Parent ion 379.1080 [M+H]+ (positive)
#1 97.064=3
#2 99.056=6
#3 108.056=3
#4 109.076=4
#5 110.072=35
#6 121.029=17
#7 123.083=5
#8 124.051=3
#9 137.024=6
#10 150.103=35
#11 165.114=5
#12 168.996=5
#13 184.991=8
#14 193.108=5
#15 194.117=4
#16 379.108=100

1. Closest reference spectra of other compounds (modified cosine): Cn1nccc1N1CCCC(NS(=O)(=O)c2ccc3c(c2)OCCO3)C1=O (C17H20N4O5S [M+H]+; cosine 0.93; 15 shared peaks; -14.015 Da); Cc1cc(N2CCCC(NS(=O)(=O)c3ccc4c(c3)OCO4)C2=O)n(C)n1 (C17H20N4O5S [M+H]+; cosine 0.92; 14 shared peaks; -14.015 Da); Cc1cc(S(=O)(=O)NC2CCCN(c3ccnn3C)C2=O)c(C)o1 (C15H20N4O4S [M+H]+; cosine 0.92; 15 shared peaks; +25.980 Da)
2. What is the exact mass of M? 378.0998
3. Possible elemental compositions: C16H18N4O5S (+2.5 ppm), C12H22F3N2O4PS (+4.6 ppm), C24H17ClF2 (+5.4 ppm), C12H20F2O11 (+8.9 ppm), C11H23ClN2O10 (-9.0 ppm); 154 CHNOPSFCl formulas within 10 ppm
4. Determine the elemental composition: C16H18N4O5S
5. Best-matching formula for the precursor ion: C16H19N4O5S+
6. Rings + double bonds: 10
7. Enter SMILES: Cn1nccc1N1CCCC(NS(=O)(=O)c2ccc3c(c2)OCO3)C1=O
8. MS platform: Bruker timsTOF Pro 2
9. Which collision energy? 20/40/60 eV combined
10. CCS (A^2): 186.7
